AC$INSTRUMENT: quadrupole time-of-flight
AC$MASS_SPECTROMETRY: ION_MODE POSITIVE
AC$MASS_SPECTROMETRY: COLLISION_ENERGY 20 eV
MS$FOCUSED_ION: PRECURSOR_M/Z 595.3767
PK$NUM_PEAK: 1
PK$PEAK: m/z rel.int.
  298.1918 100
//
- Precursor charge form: [2M+H]+
- Write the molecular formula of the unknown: C18H23N3O
- What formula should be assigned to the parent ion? C36H47N6O2+
- Fragmentation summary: 298.1918 C18H24N3O+
